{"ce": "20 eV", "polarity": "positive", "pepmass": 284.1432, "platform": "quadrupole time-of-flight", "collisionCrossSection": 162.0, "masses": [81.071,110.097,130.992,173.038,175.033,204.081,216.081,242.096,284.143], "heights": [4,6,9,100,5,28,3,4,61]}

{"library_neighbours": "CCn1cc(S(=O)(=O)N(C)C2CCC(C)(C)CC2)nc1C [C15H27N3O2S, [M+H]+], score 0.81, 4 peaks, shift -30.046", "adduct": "[M+H-CH3OH]+", "formula": "C14H25N3O3S", "fragments": "242.096 C10H16N3O2S+; 216.081 C8H14N3O2S+; 204.081 C7H14N3O2S+; 173.038 C6H9N2O2S+; 130.992 C3H3N2O2S+; 110.097 C7H12N+; 81.071 C6H9+", "smiles": "CC(C)n1cc(S(=O)(=O)N(C)C2CCC(OC)CC2)cn1", "name": "N-(4-methoxycyclohexyl)-N-methyl-1-(propan-2-yl)-1H-pyrazole-4-sulfonamide"}
